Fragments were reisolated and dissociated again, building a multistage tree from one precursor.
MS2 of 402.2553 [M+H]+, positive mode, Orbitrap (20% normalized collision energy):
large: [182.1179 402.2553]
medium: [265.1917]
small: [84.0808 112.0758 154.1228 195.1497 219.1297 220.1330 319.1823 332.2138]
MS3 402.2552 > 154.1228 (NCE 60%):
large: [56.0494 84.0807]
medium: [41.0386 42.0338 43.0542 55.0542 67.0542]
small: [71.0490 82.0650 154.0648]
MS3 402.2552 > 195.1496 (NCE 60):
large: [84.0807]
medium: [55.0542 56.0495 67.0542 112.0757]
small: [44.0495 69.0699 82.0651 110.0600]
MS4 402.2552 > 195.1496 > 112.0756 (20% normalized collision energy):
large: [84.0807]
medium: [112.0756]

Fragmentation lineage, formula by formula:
C23H33FN3O2+ -(C14H17FN2O)-> C9H16NO+
C23H33FN3O2+ -(C12H14FNO)-> C11H19N2O+ -(C5H9N)-> C6H10NO+
Anyone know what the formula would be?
C23H32FN3O2
Proposed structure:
CCCC(=O)N1CCCC(C(=O)N2CCC(N3CCc4cc(F)ccc43)CC2)C1
